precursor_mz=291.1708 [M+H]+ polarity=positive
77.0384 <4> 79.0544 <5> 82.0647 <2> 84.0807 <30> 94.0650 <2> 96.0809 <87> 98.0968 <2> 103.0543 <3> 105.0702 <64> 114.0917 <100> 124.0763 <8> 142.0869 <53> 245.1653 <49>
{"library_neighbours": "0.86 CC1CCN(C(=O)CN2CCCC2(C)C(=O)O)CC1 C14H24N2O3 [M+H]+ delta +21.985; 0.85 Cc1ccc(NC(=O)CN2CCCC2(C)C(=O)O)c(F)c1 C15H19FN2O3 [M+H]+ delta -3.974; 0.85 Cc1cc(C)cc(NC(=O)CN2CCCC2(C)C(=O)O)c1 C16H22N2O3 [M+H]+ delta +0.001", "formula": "C16H22N2O3", "diagnostic_ions": "77.0384 = phenyl", "rdbe": "7", "smiles": "Cc1ccccc1CNC(=O)CN1CCCC1(C)C(=O)O", "instrument": "Bruker timsTOF Pro 2", "collision_energy": "40 eV", "ccs": "173.4"}
